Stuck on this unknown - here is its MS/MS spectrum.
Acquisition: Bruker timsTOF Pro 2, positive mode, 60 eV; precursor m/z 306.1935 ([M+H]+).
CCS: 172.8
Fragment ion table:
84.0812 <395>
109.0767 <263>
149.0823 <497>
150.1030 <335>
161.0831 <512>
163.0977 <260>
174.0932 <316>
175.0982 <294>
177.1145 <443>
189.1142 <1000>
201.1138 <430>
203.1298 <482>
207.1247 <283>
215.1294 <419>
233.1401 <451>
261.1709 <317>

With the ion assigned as [M+H]+, the free molecule has mass 306.1935 - 1.0073 = 305.1862.
Considering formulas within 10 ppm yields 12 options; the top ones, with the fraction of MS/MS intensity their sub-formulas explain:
C13H28N3O3P -2.0 ppm, 79%
C15H23N5O2 +3.4 ppm, 100%
C14H27NO6 +7.8 ppm, 86%
Only C15H23N5O2 explains m/z 109.0767, assigning it to C6H9N2+; C14H27NO6 does not.
Result: C15H23N5O2 explains the most MS/MS signal at +3.4 ppm, RDBE 7.
Main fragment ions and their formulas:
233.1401 C12H17N4O+, loss of C3H7NO
215.1294 C12H15N4+, loss of C3H9NO2
203.1298 C11H15N4+, loss of C4H9NO2
201.1138 C11H13N4+, loss of C4H11NO2
189.1142 C10H13N4+, loss of C5H11NO2
177.1145 C9H13N4+, loss of C6H11NO2
161.0831 C8H9N4+, loss of C7H15NO2
149.0823 C7H9N4+, loss of C8H15NO2
84.0812 C5H10N+, loss of C10H14N4O2; tetrahydropyridinium (piperidine type)
ID: NC(=O)C1CCCN(c2cc(N3CCCC3CO)ncn2)C1  FORMULA: C15H23N5O2
